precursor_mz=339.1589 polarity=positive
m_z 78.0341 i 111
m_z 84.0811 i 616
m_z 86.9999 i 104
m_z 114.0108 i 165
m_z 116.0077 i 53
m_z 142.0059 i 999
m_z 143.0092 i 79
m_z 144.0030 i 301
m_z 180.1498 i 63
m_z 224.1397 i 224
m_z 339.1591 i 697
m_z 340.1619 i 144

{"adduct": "[M+H]+", "neutral_mass": "338.1510", "formula": "C16H23ClN4O2", "fragments": "224.1397 C11H18N3O2+, 142.0059 C6H5ClNO+, 114.0108 C5H5ClN+, 84.0811 C5H10N+, 78.0341 C5H4N+", "smiles": "C1(=O)NCCCCC1N1CCN(C(=O)c2cc(Cl)cn2C)CC1", "instrument": "Bruker timsTOF Pro 2", "collision_energy": "stepped 20/40/60 eV", "ccs": "185.5"}
